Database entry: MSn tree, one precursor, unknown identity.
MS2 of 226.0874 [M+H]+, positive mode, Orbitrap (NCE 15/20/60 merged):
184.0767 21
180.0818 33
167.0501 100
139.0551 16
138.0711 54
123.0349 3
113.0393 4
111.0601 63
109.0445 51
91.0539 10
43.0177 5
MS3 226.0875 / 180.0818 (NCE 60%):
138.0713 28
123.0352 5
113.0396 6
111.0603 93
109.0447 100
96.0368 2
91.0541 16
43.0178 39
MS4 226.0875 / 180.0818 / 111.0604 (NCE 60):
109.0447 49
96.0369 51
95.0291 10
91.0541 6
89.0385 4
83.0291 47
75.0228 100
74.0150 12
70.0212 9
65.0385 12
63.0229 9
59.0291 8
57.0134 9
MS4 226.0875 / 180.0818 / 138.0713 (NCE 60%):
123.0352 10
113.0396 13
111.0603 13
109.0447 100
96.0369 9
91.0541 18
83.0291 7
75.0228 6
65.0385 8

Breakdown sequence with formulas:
C11H13FNO3+, minus CH2O2 gives C10H11FNO+, minus C3H3NO gives C7H8F+
C11H13FNO3+, minus CH2O2 gives C10H11FNO+, minus C2H2O gives C8H9FN+
FORMULA: C11H12FNO3
SMILES: CC(=O)NC(C(=O)O)c1ccc(F)c(C)c1
NAME: 2-acetamido-2-(4-fluoro-3-methylphenyl)acetic acid
